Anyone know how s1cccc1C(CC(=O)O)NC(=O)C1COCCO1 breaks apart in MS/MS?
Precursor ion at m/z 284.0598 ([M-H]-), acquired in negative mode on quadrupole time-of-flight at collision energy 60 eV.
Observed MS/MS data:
68.016,7 "C3H2NO-"|82.996,24 "C4H3S-"|86.025,100 "C3H4NO2-"|92.050,12|109.009,8|109.018,7 "C5H3NO2-"|130.050,40 "C5H8NO3-"|132.044,4
CCS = 167.1
